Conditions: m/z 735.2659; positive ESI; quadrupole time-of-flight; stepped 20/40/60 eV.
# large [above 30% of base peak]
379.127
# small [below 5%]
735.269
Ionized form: [2M+Na]+. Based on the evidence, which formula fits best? C19H20N2O5.
